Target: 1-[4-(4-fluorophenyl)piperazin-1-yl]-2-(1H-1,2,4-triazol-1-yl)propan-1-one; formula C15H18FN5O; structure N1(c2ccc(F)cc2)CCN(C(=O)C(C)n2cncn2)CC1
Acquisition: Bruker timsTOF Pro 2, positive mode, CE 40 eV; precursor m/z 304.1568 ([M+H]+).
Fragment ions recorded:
peakList = {179.0982: (100, "C10H12FN2+"), 150.0718: (91, "C9H9FN+"), 124.0560: (36, "C7H7FN+"), 178.0903: (36, "C10H11FN2+"), 122.0404: (33, "C7H5FN+"), 84.0810: (26, "C5H10N+"), 207.1293: (25, "C12H16FN2+"), 138.0715: (19, "C8H9FN+"), 181.1137: (15, "C10H14FN2+"), 96.0560: (8, "C4H6N3+"), 162.0717: (6, "C10H9FN+"), 164.0873: (5, "C10H11FN+"), 192.0812: 5, 136.0560: (5, "C8H7FN+"), 70.0402: (4, "C2H4N3+")}
